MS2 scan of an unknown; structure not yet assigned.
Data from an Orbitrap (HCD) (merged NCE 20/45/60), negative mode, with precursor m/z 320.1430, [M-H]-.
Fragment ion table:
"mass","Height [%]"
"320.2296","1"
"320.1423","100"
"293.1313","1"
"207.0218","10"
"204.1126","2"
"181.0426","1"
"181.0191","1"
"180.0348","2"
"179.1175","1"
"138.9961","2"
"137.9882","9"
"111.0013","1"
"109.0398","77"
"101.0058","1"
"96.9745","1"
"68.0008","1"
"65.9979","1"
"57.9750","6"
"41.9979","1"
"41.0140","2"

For [M-H]- the neutral molecule weighs 320.1430 + 1.0073 = 321.1503.
The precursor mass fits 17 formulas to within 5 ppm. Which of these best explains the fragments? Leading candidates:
C9H20FN9OS +2.2 ppm, 90%
C16H23N3O2S -2.6 ppm, 99%
C16H20FN3O3 +4.4 ppm, 70%
Given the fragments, C16H23N3O2S is the most plausible formula (-2.6 ppm; RDBE 7).
Taking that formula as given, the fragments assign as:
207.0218 C9H7N2O2S-, loss of C7H15N
137.9882 C5H2N2OS-, loss of C11H20NO
Cleaved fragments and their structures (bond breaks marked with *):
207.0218 *C(=O)Cc1csc(NC(=O)C2CC2)n1
Note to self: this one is CCC1CCCCN1C(=O)Cc1csc(NC(=O)C2CC2)n1, C16H23N3O2S.
